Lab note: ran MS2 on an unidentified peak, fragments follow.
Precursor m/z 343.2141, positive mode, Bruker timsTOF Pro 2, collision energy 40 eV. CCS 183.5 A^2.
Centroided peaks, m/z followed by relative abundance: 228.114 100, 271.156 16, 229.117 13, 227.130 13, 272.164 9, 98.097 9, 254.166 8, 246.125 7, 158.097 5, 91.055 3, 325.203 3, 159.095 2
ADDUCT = [M+H]+
FORMULA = C19H26N4O2
GROUPS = amide; benzene ring; morpholine
SMILES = Cc1nc(C(=O)N2CCOC(C)(C)C2)nn1-c1ccccc1C(C)C
NAME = 2,2-dimethyl-4-{5-methyl-1-[2-(propan-2-yl)phenyl]-1H-1,2,4-triazole-3-carbonyl}morpholine
